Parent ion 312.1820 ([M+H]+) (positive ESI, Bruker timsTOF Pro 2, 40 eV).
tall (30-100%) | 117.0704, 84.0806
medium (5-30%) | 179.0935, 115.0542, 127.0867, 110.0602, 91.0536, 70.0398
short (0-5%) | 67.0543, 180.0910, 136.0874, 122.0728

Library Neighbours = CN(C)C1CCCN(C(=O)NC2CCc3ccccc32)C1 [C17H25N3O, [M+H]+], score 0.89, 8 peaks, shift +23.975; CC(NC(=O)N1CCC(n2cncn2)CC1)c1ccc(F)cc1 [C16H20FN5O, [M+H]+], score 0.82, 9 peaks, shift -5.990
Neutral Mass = 311.1746
Formula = C17H21N5O
Diagnostic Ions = 91.0536 = benzyl/tropylium; 84.0806 = tetrahydropyridinium (piperidine type)
Smiles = O=C(NC1CCc2ccccc21)N1CCC(n2cncn2)CC1
